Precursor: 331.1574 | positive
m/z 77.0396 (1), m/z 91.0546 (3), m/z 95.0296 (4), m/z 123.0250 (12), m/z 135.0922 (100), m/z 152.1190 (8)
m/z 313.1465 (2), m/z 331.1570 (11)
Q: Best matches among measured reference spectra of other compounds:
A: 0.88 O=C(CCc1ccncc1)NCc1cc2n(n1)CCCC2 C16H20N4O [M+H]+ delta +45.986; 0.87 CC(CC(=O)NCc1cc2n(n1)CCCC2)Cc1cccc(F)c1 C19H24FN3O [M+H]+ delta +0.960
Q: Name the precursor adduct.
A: [M+H]+
Q: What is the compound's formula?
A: C17H19FN4O2
Q: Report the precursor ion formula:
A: C17H20FN4O2+
Q: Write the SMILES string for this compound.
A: c1(CNC(=O)CNC(=O)c2ccc(F)cc2)cc2n(n1)CCCC2
Q: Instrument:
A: Bruker timsTOF Pro 2
Q: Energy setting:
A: 20/40/60 eV combined
Q: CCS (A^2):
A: 176.0
